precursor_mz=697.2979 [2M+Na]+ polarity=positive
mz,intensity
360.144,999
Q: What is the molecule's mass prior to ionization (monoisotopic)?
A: 337.1539
Q: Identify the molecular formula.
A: C18H19N5O2
Q: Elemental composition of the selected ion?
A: C36H38N10NaO4+
Q: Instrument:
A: Bruker timsTOF Pro 2
Q: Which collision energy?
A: 40 eV
Q: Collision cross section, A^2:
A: 247.1
